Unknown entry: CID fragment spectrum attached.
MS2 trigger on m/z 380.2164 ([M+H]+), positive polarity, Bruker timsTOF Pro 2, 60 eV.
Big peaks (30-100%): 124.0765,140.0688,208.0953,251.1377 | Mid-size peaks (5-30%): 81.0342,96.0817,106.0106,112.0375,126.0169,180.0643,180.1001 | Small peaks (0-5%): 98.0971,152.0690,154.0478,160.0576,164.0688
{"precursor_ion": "C17H29F3N3O3+", "formula": "C17H28F3N3O3", "rdbe": "4", "smiles": "CCN(CC(F)(F)F)C(=O)C1CCCN(CC(=O)NC2CCOCC2)C1", "name": "N-ethyl-1-{[(oxan-4-yl)carbamoyl]methyl}-N-(2,2,2-trifluoroethyl)piperidine-3-carboxamide"}
